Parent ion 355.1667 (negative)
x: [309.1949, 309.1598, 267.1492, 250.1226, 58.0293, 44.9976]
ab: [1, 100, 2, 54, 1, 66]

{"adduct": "[M+HCOO]-", "formula": "C19H22N2O2", "neutral_losses": "CH2O2 (formic acid from the adduct) to 309.1598", "name": "2-(acetylamino)-3-phenyl-N-(1-phenylethyl)propanamide", "smiles": "CC(=O)NC(Cc1ccccc1)C(=O)NC(C)c1ccccc1", "instrument": "Orbitrap ID-X", "collision_energy": "NCE 20%"}
